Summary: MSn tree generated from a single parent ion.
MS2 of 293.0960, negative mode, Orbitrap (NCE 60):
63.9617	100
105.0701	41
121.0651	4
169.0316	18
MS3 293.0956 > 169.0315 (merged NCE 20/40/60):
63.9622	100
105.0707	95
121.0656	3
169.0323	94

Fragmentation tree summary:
C14H17N2O3S- -(C6H8N2O)-> C8H9O2S-
adduct: [M-H]-
formula: C14H18N2O3S
smiles: Cc1ccc(S(=O)(=O)Nc2cc(C(C)C)on2)c(C)c1
